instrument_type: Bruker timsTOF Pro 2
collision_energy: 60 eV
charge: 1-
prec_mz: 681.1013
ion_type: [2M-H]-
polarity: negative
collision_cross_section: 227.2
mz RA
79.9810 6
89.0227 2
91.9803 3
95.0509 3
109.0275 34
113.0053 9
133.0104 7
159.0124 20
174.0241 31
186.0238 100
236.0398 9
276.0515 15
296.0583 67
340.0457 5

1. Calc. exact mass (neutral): 341.0545
2. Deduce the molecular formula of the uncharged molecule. C12H14F3NO5S
3. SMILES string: Cc1cc(S(=O)(=O)N2CC(C(=O)O)C(C(F)(F)F)C2)c(C)o1
4. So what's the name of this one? (3S,4S)-1-[(2,5-dimethylfuran-3-yl)sulfonyl]-4-(trifluoromethyl)pyrrolidine-3-carboxylic acid
